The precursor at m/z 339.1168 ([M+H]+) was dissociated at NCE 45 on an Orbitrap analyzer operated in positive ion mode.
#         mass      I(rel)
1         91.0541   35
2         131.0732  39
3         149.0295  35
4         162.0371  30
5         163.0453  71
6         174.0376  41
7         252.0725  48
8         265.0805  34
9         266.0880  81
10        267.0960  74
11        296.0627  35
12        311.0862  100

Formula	C19H18N2O2S
Groups	ester; aniline nitrogen; benzene ring; thiazole
Smiles	CN(c1ccc(C(=O)OCC)cc1)c1csc(-c2ccccc2)n1
Name	Neuropathiazol
